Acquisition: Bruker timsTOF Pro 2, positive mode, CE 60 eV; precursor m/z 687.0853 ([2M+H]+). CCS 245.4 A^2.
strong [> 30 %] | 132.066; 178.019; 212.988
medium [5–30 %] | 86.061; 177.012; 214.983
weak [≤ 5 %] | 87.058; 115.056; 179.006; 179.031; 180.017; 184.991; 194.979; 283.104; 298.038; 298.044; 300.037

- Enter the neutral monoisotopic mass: 343.0378
- What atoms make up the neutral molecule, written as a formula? C15H15Cl2NO4
- Ring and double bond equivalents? 8
- What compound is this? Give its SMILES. O=C(O)C1COCCN1C(=O)C1CC1c1ccc(Cl)c(Cl)c1
